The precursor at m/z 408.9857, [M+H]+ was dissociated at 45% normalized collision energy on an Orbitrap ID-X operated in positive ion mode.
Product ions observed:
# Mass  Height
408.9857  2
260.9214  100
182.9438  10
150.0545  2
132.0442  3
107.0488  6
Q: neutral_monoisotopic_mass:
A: 407.9779
Q: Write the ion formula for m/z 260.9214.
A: C8H6BrO3S+
Q: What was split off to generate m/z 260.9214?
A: C8H8N2O
Q: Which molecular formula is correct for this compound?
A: C16H13BrN2O4S
Q: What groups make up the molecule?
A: amide; lactam; benzene ring; aryl bromide
Q: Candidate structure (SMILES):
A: CS(=O)(=O)c1ccc(Br)c(C(=O)Nc2ccc3c(c2)C(=O)NC3)c1
